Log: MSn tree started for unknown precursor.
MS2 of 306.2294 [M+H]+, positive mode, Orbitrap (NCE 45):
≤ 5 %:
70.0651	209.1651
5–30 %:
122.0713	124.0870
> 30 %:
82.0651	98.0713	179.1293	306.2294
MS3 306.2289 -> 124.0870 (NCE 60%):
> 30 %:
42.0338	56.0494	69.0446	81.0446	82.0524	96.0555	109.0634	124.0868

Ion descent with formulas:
C16H28N5O+ -(C10H18N2O)-> C6H10N3+
- Anyone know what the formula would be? C16H27N5O
- Which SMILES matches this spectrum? Cn1ccnc1N1CCN(CC(=O)NC2CCCCC2)CC1
